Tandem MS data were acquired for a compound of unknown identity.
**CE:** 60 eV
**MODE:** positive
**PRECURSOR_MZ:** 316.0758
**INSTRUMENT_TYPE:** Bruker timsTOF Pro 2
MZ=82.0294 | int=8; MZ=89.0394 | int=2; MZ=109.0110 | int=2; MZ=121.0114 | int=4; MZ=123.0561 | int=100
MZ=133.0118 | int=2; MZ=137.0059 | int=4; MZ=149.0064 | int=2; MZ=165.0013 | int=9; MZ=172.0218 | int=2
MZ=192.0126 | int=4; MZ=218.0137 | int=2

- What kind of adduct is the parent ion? [M+H]+
- Give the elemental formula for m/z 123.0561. C6H7N2O+
- What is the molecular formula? C15H13N3O3S
- Structure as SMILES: Cc1c(C(=O)Nc2ccc3sc(C(=O)O)cc3c2)cnn1C
